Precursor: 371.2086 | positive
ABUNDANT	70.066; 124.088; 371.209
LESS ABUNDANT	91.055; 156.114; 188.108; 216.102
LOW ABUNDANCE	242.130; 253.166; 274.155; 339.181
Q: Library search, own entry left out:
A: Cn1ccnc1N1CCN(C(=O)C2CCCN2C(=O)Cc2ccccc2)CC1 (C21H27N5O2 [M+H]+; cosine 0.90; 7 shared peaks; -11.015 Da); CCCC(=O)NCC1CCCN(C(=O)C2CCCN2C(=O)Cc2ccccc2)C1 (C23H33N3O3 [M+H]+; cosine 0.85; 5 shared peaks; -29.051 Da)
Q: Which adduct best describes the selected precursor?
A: [M+H]+
Q: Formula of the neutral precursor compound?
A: C20H26N4O3
Q: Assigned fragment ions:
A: 216.102 C13H14NO2+, 188.108 C12H14NO+, 156.114 C7H14N3O+, 124.088 C6H10N3+, 70.066 C4H8N+
Q: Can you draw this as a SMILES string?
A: c1ccc(CC(=O)N2CCCC2C(=O)Nc2cc(CCOC)nn2C)cc1
Q: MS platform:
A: Bruker timsTOF Pro 2
Q: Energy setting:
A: 20/40/60 eV combined
Q: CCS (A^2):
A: 190.1
